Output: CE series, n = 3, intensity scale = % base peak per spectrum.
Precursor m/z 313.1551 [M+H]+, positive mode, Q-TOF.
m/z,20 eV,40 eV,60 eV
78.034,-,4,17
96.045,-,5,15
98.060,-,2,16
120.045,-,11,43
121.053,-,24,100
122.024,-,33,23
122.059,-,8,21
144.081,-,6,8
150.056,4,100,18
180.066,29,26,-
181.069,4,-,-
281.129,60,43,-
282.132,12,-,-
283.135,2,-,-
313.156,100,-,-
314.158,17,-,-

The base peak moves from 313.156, C18H21N2O3+, at the lowest energy to 121.053, C7H7NO+, at the highest.
FORMULA: C18H20N2O3
SMILES: COCCn1cc(C(=O)N2c3ccccc3CC2C)ccc1=O
